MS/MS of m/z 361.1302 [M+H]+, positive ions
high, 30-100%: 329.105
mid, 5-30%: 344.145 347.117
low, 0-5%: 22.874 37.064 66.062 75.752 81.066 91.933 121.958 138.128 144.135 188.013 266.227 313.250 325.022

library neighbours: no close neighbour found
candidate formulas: C14H30Cl2N2S2 (+0.5 ppm), C20H16N4O3 (+1.9 ppm), C18H18F2N4S (+2.5 ppm), C11H24N2O9S (+7.4 ppm), C18H26Cl2O3 (-8.3 ppm); 100 CHNOPSFCl formulas within 10 ppm
formula: C20H16N4O3
rdbe: 15
smiles: COC(=O)c1cc(C(=O)Nc2ccc3[nH]ccc3c2)n(-c2ccccc2)n1
instrument: Bruker timsTOF Pro 2
collision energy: 20 eV
ccs: 269.7
